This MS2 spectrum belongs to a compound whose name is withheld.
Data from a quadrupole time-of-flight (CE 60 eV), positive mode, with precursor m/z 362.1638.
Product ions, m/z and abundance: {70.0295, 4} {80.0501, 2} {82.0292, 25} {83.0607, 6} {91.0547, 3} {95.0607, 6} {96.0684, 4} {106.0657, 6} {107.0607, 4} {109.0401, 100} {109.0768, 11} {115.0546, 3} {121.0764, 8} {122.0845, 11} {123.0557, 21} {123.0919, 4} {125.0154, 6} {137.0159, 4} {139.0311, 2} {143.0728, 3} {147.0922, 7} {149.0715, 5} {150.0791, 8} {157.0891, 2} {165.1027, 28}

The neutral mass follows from [M+H]+ as 362.1638 - 1.0073 = 361.1565 Da.
Entry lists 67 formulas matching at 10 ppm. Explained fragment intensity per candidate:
C14H21F2N5O4 +1.0 ppm, 100%
C19H24ClN3O2 +2.3 ppm, 100%
C18H24N3O3P +2.8 ppm, 100%
C17H20FN5O3 +4.2 ppm, 100%
C19H24ClN3O2 or C14H21F2N5O4? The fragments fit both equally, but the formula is C19H24ClN3O2 (+2.3 ppm, RDBE 9).
Can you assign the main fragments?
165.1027 C9H13N2O+, loss of C10H12ClNO
122.0845 C7H10N2+, loss of C12H15ClNO2
121.0764 C7H9N2+, loss of C12H16ClNO2
109.0401 C5H5N2O+, loss of C14H20ClNO
82.0292 C4H4NO+, loss of C15H21ClN2O
Here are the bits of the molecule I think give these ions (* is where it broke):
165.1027 *C(=O)c1cn(C)nc1C(C)(C)C
109.0401 *C(=O)c1cn(C)nc1*
82.0292 *C1CN(*)CCO1
The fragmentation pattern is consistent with Cn1cc(C(=O)N2CCOC(c3ccccc3Cl)C2)c(C(C)(C)C)n1, formula C19H24ClN3O2.
